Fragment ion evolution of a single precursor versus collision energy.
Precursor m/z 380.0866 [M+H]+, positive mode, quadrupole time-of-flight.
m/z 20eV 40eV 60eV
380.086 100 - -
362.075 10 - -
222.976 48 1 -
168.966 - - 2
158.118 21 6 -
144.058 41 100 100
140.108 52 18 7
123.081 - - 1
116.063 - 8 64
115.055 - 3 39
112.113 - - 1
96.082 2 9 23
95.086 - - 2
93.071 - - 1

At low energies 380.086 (C18H23BrNO3+) dominates the spectrum; 144.058 (C10H8O+) does so at high energies.
Key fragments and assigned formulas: 362.075 C18H21BrNO2+, 222.976 C10H8BrO+, 158.118 C8H16NO2+, 144.058 C10H8O+, 140.108 C8H14NO+, 116.063 C9H8+, 115.055 C9H7+, 96.082 C6H10N+
Give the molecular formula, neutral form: C18H22BrNO3
SMILES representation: O=C(O)CCC1CCCN(C(=O)C2CC2c2cccc(Br)c2)C1
